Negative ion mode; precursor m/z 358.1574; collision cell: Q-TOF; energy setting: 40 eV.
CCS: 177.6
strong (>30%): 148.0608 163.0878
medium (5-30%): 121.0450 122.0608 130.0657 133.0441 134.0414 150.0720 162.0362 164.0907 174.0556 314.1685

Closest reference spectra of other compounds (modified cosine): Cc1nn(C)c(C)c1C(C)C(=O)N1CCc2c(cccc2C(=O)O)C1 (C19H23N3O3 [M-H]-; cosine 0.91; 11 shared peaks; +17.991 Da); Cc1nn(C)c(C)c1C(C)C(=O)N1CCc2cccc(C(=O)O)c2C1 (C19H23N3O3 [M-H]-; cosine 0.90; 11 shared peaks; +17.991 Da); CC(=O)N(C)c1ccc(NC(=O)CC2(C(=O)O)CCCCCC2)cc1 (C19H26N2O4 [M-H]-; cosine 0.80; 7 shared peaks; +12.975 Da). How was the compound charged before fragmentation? [M-H]-. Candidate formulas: C19H22FN3O3 (+0.4 ppm), C12H28ClFN5O2P (-1.8 ppm), C12H25N9S2 (-7.7 ppm); 63 CHNOPSFCl formulas within 10 ppm. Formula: C19H22FN3O3. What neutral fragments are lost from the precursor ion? CO2 (carbon dioxide) to 314.1685. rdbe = 10. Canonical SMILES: Cc1nn(C)c(C)c1C(C)C(=O)N1CCc2c(F)ccc(C(=O)O)c2C1.
